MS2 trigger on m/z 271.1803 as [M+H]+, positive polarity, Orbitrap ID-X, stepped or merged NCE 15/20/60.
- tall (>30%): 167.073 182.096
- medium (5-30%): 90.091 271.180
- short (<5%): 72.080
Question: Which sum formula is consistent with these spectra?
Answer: C17H22N2O
Question: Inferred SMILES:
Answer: O(CCN(C)C)C(C)(c1ccccc1)c1ccccn1
Question: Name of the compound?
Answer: UNII-WC177DTO9Q
